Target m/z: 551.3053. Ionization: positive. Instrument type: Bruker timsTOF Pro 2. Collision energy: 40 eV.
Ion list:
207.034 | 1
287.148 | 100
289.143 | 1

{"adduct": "[2M+Na]+", "neutral_mass": "264.1586", "formula": "C13H20N4O2", "fragments": "287.148 C13H20N4NaO2+"}
